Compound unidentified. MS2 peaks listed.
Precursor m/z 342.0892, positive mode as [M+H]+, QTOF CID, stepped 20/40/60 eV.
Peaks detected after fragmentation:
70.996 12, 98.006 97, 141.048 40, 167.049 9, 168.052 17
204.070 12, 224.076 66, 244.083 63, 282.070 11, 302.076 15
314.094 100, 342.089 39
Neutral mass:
341.0810
Which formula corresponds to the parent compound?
C15H14F3N3OS
Substructures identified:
lactam, tertiary amine, benzene ring, piperazine, thiazole, trifluoromethyl
Compound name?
4-[(1,3-thiazol-4-yl)methyl]-3-[2-(trifluoromethyl)phenyl]piperazin-2-one
Elucidated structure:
O=C1NCCN(Cc2cscn2)C1c1ccccc1C(F)(F)F
